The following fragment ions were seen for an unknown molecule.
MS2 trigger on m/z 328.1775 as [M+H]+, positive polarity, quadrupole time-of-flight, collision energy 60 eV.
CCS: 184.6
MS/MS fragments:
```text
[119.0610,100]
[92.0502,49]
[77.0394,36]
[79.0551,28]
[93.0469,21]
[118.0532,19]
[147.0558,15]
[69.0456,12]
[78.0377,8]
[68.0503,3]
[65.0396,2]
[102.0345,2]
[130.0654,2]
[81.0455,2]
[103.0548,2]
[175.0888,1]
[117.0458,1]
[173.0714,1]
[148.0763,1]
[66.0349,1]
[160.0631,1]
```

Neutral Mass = 327.1695
Precursor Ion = C17H22N5O2+
Fragments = 147.0558 C8H7N2O+, 119.0610 C7H7N2+, 118.0532 C7H6N2+, 93.0469 C5H5N2+, 92.0502 C6H6N+, 79.0551 C6H7+, 77.0394 C6H5+, 69.0456 C3H5N2+
Formula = C17H21N5O2
Rdbe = 10
Groups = amide, alcohol, pyrazole, pyrimidine
Smiles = C1(c2ncc(C(=O)NC3CC(Cn4cccn4)CC3O)cn2)CC1
